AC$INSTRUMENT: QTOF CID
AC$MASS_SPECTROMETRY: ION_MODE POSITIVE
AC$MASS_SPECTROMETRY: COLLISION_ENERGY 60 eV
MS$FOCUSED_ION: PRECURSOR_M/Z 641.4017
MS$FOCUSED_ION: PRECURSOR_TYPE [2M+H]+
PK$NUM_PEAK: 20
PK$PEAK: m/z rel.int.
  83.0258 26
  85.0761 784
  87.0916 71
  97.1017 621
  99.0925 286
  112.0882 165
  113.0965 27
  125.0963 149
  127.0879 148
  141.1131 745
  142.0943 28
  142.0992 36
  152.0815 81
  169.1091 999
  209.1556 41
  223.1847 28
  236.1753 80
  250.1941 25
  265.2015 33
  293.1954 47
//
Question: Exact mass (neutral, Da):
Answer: 320.1961
Question: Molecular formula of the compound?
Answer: C15H24N6O2
Question: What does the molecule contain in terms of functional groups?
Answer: amide, piperazine
Question: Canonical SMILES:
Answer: O=C(CC1CCCCC1)N1CCN(C(=O)Cn2cnnn2)CC1
